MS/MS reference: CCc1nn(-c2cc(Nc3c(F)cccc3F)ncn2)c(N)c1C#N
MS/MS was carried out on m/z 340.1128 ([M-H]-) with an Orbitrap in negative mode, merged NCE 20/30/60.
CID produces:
340.112   100%, 320.106   83%, 145.052   81%, 174.047   44%, 184.031   35%, 293.096   33%, 65.014   33%, 201.058   28%
